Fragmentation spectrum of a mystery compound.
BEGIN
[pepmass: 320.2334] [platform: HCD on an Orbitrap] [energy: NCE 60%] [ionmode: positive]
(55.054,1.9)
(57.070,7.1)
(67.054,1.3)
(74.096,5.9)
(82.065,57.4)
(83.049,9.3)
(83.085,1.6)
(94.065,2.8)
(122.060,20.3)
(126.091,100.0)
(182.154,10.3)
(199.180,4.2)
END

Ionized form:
[M+H]+
Top-ranked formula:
C18H29N3O2
Proposed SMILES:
CCCCNC(=O)CC1CCN(C(=O)c2[nH]c(C)cc2C)CC1
Which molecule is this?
N-butyl-2-[1-(3,5-dimethyl-1H-pyrrole-2-carbonyl)piperidin-4-yl]acetamide
